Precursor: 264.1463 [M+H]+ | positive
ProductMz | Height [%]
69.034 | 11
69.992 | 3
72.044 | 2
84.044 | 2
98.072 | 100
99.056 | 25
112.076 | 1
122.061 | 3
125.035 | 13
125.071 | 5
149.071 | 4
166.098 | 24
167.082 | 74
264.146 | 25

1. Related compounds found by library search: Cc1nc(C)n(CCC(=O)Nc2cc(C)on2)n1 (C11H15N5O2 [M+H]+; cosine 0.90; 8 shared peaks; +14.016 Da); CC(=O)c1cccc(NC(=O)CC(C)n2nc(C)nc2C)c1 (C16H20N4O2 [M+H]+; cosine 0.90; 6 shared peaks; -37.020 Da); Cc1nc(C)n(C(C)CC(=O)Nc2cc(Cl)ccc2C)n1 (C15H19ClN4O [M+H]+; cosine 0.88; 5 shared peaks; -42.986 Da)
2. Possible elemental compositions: C9H18FN5O3 (-1.3 ppm), C12H17N5O2 (+3.0 ppm), C12H25NOS2 (+4.8 ppm); 9 CHNOPSFCl formulas within 10 ppm
3. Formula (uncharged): C12H17N5O2
4. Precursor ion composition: C12H18N5O2+
5. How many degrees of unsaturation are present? 7
6. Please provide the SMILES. Cc1nc(C)n(C(C)CC(=O)Nc2cc(C)on2)n1
7. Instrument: Bruker timsTOF Pro 2
8. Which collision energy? stepped 20/40/60 eV
9. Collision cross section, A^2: 162.3
